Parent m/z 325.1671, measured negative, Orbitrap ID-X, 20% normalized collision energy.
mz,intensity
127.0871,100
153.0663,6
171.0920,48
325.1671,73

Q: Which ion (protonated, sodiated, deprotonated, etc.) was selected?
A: [M-H]-
Q: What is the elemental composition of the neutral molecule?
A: C18H22N4O2
Q: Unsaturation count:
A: 10
Q: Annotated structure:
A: CCc1cc(NC(=O)N2CCCC(C(N)=O)C2)c2ccccc2n1
